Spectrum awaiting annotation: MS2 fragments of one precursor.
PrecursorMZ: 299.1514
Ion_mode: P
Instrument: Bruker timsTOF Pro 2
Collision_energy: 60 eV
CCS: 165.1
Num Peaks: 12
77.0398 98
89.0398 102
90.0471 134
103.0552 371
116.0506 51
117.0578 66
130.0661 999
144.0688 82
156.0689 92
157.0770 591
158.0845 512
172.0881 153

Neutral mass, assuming [M+H]+: 299.1514 - 1.0073 = 298.1441 Da.
Mass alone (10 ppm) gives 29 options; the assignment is C16H18N4O2, error +3.8 ppm, RDBE 10.
Main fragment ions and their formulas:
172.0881 C10H10N3+, loss of C6H9NO2
158.0845 C10H10N2+, loss of C6H9N2O2
157.0770 C10H9N2+, loss of C6H10N2O2
130.0661 C9H8N+, loss of C7H11N3O2
90.0471 C7H6+, loss of C9H13N4O2
89.0398 C7H5+, loss of C9H14N4O2
77.0398 C6H5+, loss of C10H14N4O2; phenyl
Fragments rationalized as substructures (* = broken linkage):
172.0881 *NCc1ccc(-n2ccnc2)cc1
158.0845 *Cc1ccc(-n2ccnc2)cc1
157.0770 *Cc1ccc(-n2ccnc2)cc1
90.0471 *Cc1ccc(*)cc1
Compound: O=C1CC(C(=O)NCc2ccc(-n3ccnc3)cc2)CCN1; Formula: C16H18N4O2
